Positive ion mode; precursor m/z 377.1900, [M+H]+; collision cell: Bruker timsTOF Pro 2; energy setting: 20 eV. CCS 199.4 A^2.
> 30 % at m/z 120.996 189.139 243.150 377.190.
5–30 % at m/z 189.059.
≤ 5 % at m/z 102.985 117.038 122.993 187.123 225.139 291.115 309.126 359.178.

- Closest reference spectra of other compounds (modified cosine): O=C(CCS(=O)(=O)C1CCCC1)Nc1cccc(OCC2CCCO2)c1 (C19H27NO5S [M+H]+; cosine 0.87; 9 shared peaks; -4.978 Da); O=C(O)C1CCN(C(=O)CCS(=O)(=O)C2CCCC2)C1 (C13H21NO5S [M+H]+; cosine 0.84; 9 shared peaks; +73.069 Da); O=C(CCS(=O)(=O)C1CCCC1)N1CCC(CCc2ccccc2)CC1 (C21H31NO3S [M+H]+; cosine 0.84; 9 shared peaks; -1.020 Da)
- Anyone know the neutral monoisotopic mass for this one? 376.1821
- Which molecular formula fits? C20H28N2O3S
- Molecular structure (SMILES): CC(C)Cn1ccc2cc(NC(=O)CCS(=O)(=O)C3CCCC3)ccc21
- Annotated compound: 3-(cyclopentanesulfonyl)-N-[1-(2-methylpropyl)-1H-indol-5-yl]propanamide
